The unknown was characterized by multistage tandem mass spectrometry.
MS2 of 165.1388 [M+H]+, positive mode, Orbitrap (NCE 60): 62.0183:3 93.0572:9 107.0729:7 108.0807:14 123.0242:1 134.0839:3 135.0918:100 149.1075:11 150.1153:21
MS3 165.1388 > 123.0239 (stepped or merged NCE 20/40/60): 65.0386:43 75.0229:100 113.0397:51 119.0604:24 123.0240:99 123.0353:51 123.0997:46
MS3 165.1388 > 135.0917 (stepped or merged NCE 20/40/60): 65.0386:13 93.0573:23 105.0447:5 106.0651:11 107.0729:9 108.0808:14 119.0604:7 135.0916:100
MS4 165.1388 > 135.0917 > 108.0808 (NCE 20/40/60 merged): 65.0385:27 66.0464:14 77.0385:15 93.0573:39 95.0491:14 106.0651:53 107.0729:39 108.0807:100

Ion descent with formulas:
C10H17N2+ -(C2H6)-> C8H11N2+ -(CHN)-> C7H10N+
formula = C10H16N2
smiles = CN(C)c1ccc(N(C)C)cc1
